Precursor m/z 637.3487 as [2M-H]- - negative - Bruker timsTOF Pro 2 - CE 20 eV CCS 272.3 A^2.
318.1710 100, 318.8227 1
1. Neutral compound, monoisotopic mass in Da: 319.1784
2. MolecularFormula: C18H25NO4
3. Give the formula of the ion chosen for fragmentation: C36H49N2O8-
4. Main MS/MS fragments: 318.1710 C18H24NO4-
